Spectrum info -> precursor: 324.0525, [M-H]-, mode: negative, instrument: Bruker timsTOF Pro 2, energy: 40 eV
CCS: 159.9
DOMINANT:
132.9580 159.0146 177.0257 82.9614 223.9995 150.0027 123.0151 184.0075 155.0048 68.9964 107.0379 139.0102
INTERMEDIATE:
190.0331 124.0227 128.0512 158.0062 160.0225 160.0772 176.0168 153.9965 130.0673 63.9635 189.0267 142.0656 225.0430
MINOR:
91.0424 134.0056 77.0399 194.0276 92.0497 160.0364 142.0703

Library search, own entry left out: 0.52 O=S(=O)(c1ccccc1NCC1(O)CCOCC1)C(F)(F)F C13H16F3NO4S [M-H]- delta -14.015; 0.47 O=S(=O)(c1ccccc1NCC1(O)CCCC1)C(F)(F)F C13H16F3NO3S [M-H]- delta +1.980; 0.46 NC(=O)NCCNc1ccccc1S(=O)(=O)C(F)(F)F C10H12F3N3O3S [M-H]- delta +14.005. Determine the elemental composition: C12H14F3NO4S. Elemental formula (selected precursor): C12H13F3NO4S-. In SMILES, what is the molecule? O=S(=O)(c1ccccc1NCC1(CO)COC1)C(F)(F)F.
